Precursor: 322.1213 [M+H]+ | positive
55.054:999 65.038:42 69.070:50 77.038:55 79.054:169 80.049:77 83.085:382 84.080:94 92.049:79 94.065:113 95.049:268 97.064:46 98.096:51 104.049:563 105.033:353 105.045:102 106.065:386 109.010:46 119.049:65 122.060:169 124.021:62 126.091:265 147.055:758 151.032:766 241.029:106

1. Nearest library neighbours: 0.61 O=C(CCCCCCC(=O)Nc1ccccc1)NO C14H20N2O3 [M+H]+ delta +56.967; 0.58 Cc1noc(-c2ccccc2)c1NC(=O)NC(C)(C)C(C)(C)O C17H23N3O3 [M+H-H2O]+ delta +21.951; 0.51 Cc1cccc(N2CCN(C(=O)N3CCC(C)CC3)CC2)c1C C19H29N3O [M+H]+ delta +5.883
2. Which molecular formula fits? C15H19N3O3S
3. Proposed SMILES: CC1CCN(C(=O)C2=NN(C)c3ccccc3S2(=O)=O)CC1
4. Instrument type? Orbitrap ID-X
5. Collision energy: NCE 60
